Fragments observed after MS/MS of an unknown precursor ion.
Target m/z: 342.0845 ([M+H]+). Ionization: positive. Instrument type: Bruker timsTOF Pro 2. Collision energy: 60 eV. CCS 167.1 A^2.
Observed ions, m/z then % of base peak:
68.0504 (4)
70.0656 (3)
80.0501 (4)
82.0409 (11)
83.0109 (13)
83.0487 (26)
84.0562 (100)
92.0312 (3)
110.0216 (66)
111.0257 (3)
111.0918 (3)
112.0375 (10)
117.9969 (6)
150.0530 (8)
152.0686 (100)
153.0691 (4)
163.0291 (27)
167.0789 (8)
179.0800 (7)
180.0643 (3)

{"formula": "C10H14F3N5O3S", "smiles": "Cn1nncc1S(=O)(=O)NC1CCCN(CC(F)(F)F)C1=O"}
